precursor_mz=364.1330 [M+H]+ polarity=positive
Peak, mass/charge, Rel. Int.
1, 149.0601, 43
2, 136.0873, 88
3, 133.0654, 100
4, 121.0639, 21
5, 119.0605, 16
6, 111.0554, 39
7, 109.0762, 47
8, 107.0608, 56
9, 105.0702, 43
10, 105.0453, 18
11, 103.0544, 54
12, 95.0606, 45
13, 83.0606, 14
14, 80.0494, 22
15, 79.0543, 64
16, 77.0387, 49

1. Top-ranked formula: C17H21N3O4S
2. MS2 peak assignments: 136.0873 C7H10N3+, 133.0654 C9H9O+, 109.0762 C6H9N2+, 107.0608 C6H7N2+, 103.0544 C8H7+, 95.0606 C5H7N2+, 79.0543 C6H7+, 77.0387 C6H5+
3. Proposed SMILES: O=S(=O)(c1ccc2c(c1)CC(C)O2)N1CCOC(c2cnn(C)c2)C1
4. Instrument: Bruker timsTOF Pro 2
5. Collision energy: 60 eV
6. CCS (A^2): 189.8
